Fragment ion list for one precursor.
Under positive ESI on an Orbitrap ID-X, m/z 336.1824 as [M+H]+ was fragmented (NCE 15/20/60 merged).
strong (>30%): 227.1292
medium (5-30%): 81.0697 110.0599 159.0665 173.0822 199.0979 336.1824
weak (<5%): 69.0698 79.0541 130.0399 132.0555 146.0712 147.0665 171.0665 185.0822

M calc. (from [M+H]+): 336.1824 - 1.0073 = 335.1751 Da
Even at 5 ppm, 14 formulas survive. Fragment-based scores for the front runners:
C13H26ClF4N3 0.0 ppm, 84%
C19H21N5O +1.5 ppm, 100%
C16H22FN5O2 -1.9 ppm, 100%
C15H26FNO6 +2.1 ppm, 76%
Candidate C19H21N5O preferred (+1.5 ppm, RDBE 12); candidates such as C16H22FN5O2 achieve the same coverage only with more heteroatom kinds.
Reading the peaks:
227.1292 C13H15N4+, loss of C6H7NO
199.0979 C11H11N4+, loss of C8H11NO
173.0822 C9H9N4+, loss of C10H13NO
159.0665 C8H7N4+, loss of C11H15NO
147.0665 C7H7N4+, loss of C12H15NO
110.0599 C6H8NO+, loss of C13H14N4
81.0697 C6H9+, loss of C13H13N5O
79.0541 C6H7+, loss of C13H15N5O
69.0698 C5H9+, loss of C14H13N5O
Substructure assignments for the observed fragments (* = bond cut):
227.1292 *CC1CCN(c2ncnc3cnccc23)CC1
199.0979 *CCN(CC*)c1ncnc2cnccc12
147.0665 *N(*)c1ncnc2cnccc12
110.0599 *Oc1ccncc1C
Final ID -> Cc1cnccc1OCC1CCN(c2ncnc3cnccc23)CC1 | C19H21N5O
